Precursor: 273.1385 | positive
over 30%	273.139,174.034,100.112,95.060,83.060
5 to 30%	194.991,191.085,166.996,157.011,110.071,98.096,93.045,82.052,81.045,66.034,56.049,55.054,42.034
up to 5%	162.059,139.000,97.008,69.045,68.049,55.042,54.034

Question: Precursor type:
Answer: [M+H]+
Question: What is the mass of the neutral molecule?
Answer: 272.1307
Question: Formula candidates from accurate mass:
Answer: C11H20N4O2S (+1.9 ppm), C6H15F3N8O (-3.2 ppm), C10H22ClFN2O3 (+3.4 ppm), C16H17FN2O (-4.7 ppm); 9 CHNOPSFCl formulas within 5 ppm
Question: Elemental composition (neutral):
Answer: C11H20N4O2S
Question: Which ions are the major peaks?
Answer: 174.034 C5H8N3O2S+, 100.112 C6H14N+, 95.060 C5H7N2+, 93.045 C5H5N2+, 83.060 C4H7N2+
Question: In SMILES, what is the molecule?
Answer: Cc1[nH]ncc1CNS(=O)(=O)N1CCCCC1C
Question: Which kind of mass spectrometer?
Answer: Orbitrap ID-X, MSn scans merged into one pseudo-MS2
Question: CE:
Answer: NCE 20/30/40/60 merged
